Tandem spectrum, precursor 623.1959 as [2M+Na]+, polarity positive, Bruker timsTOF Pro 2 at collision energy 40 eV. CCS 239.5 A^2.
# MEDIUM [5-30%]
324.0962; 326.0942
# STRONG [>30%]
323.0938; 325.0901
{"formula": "C17H17ClN2O", "groups": "amide; benzene ring; indole; piperidine; aryl chloride; alkyne", "smiles": "C#CC1CCN(C(=O)Cc2c[nH]c3cccc(Cl)c23)CC1"}
